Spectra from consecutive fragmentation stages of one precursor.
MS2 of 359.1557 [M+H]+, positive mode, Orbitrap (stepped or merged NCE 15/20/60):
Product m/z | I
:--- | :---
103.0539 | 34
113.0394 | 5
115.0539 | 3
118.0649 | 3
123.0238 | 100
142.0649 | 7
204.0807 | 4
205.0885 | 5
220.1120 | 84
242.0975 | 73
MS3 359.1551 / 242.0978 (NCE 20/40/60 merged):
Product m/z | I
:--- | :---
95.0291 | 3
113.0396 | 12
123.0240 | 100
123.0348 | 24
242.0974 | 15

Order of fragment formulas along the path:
C23H20FN2O+, minus C8H7N gives C15H13FNO+
Candidate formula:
C23H19FN2O
Any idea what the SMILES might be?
c1ccc2c(C(CNC(=O)c3ccc(F)cc3)c3ccccc3)c[nH]c2c1
Name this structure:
4-fluoro-N-[2-(1H-indol-3-yl)-2-phenylethyl]benzamide
